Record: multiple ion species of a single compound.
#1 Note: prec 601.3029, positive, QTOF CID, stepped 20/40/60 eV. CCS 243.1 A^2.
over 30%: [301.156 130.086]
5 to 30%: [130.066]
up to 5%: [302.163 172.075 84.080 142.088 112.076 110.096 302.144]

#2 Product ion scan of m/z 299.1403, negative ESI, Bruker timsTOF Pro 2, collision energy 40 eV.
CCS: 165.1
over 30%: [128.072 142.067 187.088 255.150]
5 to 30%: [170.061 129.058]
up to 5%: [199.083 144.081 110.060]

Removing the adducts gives 300.1478 from 601.3029 as [2M+H]+, 300.1476 from 299.1403 as [M-H]-.
What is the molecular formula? C17H20N2O3
Fragment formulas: from the [M-H]- precursor, 255.150 C16H19N2O-, 187.088 C11H11N2O-, 170.061 C11H8NO-, 142.067 C10H8N-, 128.072 C6H10NO2-
Which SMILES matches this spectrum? CC1(C(=O)O)CCN(C(=O)CCc2ccc3[nH]ccc3c2)C1
